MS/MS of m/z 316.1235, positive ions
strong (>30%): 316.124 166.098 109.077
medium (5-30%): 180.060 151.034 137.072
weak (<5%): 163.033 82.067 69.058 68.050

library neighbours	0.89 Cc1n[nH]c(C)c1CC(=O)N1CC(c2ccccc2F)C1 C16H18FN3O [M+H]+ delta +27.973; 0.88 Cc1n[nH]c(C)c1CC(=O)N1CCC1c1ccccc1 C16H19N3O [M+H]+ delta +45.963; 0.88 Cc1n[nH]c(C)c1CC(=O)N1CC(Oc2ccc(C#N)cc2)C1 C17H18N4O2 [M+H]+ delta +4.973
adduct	[M+H]+
neutral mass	315.1154
candidate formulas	C10H12F3N9 (-1.8 ppm), C15H17N5OS (+2.7 ppm), C17H15F2N3O (-6.6 ppm); 42 CHNOPSFCl formulas within 10 ppm
formula	C15H17N5OS
fragments	166.098 C8H12N3O+, 137.072 C7H9N2O+, 109.077 C6H9N2+
smiles	Cc1n[nH]c(C)c1CC(=O)N1CCc2c(sc(N)c2C#N)C1
instrument	Bruker timsTOF Pro 2
collision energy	stepped 20/40/60 eV
ccs	184.8
